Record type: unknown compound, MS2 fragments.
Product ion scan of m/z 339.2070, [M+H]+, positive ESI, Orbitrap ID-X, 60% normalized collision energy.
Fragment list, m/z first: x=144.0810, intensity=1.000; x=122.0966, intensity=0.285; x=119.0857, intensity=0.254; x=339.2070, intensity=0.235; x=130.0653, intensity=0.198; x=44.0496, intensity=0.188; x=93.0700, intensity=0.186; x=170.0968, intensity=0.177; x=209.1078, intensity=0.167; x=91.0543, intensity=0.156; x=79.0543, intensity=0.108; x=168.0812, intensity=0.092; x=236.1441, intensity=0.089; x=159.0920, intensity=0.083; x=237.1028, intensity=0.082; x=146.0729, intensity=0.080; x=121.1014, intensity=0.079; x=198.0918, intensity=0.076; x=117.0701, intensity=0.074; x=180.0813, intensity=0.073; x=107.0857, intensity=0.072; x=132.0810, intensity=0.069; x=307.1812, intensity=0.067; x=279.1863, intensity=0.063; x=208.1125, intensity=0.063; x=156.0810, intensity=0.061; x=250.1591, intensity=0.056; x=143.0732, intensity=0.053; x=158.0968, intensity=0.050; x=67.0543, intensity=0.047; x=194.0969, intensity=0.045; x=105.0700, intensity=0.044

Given [M+H]+, one obtains M = 339.2070 - 1.0073 = 338.1997 Da.
With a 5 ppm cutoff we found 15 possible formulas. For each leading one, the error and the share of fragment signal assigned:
C21H26N2O2 +0.9 ppm, 100%
C14H26N8S -1.2 ppm, 77%
C18H27FN2O3 -2.5 ppm, 73%
C16H27ClN6 +3.4 ppm, 75%
A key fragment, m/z 236.1441, matches C17H18N+ derived from C21H26N2O2 and has no counterpart in C14H26N8S.
C21H26N2O2 is favoured by the fragmentation data (+0.9 ppm; RDBE 10).
Given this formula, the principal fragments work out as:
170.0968 C12H12N+, loss of C9H15NO2
144.0810 C10H10N+, loss of C11H17NO2
130.0653 C9H8N+, loss of C12H19NO2; indolylmethyl (quinolinium)
122.0966 C8H12N+, loss of C13H15NO2
119.0857 C9H11+, loss of C12H16N2O2
93.0700 C7H9+, loss of C14H18N2O2
44.0496 C2H6N+, loss of C19H21NO2
Product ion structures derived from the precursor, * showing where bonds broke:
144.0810 *CCc1c(*)[nH]c2ccccc12
130.0653 *Cc1c(*)[nH]c2ccccc12
To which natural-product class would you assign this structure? Alkaloids > Tryptophan alkaloids
Structure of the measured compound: Coronaridine, C21H26N2O2, CCC1CC2CN3CCc4c([nH]c5ccccc45)C(C(=O)OC)(C2)C13.
